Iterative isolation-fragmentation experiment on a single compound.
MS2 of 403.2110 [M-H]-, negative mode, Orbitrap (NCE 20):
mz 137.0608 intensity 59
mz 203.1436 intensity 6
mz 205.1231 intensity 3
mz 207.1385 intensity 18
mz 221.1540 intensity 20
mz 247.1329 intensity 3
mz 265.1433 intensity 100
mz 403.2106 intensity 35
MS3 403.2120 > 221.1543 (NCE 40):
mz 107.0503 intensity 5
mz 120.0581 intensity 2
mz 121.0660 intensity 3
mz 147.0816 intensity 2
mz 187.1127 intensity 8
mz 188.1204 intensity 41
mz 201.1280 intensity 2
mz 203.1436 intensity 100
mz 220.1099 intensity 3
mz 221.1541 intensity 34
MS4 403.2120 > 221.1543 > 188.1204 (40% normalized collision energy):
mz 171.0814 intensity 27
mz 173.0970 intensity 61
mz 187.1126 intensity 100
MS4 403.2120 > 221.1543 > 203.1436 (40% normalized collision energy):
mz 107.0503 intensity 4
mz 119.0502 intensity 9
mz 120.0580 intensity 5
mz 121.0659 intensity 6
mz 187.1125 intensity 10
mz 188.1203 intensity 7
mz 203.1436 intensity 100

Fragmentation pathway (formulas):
C23H31O6- -(C9H10O4)-> C14H21O2- -(CH5O)-> C13H16O-
C23H31O6- -(C9H10O4)-> C14H21O2- -(H2O)-> C14H19O-
Which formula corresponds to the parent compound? C23H32O6
What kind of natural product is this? Terpenoids / Sesquiterpenoids / Drimane sesquiterpenoids
Enter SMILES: CC=CC=CC=CC(=O)OC1C=C(CO)C(O)(C(=O)O)C2(C)CCCC(C)(C)C12
Exam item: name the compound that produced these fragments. Ustusoic acid A
Which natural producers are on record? Aspergillus ustus
